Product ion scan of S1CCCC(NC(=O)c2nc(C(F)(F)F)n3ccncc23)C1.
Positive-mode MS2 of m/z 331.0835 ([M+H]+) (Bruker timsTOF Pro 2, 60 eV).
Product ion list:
<mzs>67.0551 92.0372 99.0268 101.0425 107.0485 108.0551 118.0402 134.0590 137.0391 141.0263 148.0304 159.0166 161.0326 168.0372 186.0274 187.0355 188.0433 190.0238 214.0221 231.0490</mzs>
<intensities>17 8 6 88 7 8 5 15 5 20 6 14 13 33 17 100 76 7 21 36</intensities>
<assignment>"C5H7+" "" "C5H7S+" "C5H9S+" "" "" "C6H4N3+" "" "" "" "C7H3FN3+" "" "" "C7H4F2N3+" "C7H3F3N3+" "" "C7H5F3N3+" "" "C8H3F3N3O+" "C8H6F3N4O+"</assignment>
Collision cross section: 177.9
